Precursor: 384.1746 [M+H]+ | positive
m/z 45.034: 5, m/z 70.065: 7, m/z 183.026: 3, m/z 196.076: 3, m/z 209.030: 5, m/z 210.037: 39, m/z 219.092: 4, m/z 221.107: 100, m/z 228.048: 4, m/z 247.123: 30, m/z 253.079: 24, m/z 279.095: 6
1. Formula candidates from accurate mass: C15H24F3N3O5 (+1.4 ppm), C21H25N3O2S (+1.5 ppm), C11H23F2N9O2S (+2.5 ppm), C16H26ClN7S (+3.7 ppm), C18H24ClF2N5 (-3.9 ppm); 37 CHNOPSFCl formulas within 5 ppm
2. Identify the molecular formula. C21H25N3O2S
3. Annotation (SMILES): OCCOCCN1CCN(C2=Nc3ccccc3Sc3ccccc32)CC1
4. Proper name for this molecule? quetiapine
5. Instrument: Orbitrap ID-X
6. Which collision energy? 60% (normalized)
